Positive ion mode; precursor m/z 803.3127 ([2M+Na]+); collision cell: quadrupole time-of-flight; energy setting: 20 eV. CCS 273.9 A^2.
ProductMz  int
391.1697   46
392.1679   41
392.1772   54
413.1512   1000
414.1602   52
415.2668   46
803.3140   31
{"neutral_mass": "390.1613", "formula": "C20H26N2O4S", "rdbe": "9"}
